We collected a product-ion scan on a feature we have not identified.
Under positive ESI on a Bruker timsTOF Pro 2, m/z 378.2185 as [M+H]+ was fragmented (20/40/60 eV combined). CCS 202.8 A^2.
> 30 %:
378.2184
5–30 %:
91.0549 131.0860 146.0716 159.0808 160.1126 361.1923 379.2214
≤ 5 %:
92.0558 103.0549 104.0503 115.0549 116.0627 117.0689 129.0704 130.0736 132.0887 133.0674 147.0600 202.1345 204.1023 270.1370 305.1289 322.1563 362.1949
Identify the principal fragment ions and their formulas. 361.1923 C23H25N2O2+; 131.0860 C10H11+; 91.0549 C7H7+. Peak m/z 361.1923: C23H25N2O2+. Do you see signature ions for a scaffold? 91.0549 = benzyl/tropylium. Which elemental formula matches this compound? C23H27N3O2. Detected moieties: amide; aniline nitrogen; benzene ring; piperidine. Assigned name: 2-(1-benzylcyclopropaneamido)-5-(piperidin-1-yl)benzamide. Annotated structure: NC(=O)c1cc(N2CCCCC2)ccc1NC(=O)C1(Cc2ccccc2)CC1.
